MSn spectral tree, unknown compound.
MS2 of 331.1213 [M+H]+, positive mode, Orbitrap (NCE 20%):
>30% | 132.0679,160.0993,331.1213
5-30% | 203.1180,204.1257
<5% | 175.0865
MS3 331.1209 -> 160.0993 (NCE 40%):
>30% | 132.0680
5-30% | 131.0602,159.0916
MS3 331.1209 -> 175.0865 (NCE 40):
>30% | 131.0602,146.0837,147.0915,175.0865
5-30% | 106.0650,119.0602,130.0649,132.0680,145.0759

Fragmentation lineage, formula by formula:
C18H20ClN2O2+ -(C8H8ClO2)-> C10H12N2+
C18H20ClN2O2+ -(C8H9ClO)-> C10H11N2O+
{"formula": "C18H19ClN2O2", "smiles": "n1(CCOCC)c(COc2ccc(Cl)cc2)nc2ccccc21"}
